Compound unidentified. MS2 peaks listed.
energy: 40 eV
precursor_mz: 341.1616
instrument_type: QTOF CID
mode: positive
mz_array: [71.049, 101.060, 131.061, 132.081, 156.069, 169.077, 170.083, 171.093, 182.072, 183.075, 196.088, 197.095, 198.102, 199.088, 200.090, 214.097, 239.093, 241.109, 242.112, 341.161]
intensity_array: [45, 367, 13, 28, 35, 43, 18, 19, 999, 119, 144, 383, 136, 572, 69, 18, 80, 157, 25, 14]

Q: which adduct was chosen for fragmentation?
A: [M+H]+
Q: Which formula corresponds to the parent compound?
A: C18H20N4O3
Q: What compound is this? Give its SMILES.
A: c1(C2(OC)CCOC2)nnc(-c2cnn(-c3cccc(C)c3)c2C)o1
